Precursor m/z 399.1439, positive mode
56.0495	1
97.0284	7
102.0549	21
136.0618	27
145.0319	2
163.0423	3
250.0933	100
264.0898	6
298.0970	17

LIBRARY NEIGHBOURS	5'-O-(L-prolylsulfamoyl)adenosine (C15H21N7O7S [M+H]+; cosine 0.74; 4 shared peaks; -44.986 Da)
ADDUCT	[M]+
FORMULA	C15H23N6O5S+
PRECURSOR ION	C15H23N6O5S+
FRAGMENTS	298.0970 C11H16N5O3S+; 264.0898 C10H18NO5S+; 250.0933 C10H12N5O3+; 163.0423 C6H11O3S+; 136.0618 C5H6N5+; 102.0549 C4H8NO2+; 97.0284 C5H5O2+
DIAGNOSTIC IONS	136.0618 = protonated adenine
NP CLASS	Carbohydrates / Nucleosides
SMILES	O=C(O)C(N)CC[S+](C)CC1OC(n2cnc3c(N)ncnc32)C(O)C1O
NAME	S-adenosyl-L-methionine
REPORTED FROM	Homo sapiens, Arabidopsis thaliana
INSTRUMENT	Orbitrap ID-X
COLLISION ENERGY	20% (normalized)
